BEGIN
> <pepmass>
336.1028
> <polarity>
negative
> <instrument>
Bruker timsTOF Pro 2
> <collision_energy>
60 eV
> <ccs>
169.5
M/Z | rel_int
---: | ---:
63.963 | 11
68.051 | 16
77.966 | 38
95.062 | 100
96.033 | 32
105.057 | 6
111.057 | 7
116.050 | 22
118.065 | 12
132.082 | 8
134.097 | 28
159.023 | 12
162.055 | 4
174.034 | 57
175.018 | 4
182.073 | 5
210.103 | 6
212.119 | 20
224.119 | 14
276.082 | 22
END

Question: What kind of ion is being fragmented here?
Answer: [M-H]-
Question: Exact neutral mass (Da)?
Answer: 337.1096
Question: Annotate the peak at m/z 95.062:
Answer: C5H7N2-
Question: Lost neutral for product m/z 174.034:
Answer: C10H10O2
Question: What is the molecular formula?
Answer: C15H19N3O4S
Question: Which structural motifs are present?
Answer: carboxylic acid, aniline nitrogen, sulfonamide, benzene ring, pyrazole
Question: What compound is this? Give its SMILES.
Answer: Cc1cnn(C)c1S(=O)(=O)Nc1c(C(=O)O)cccc1C(C)C
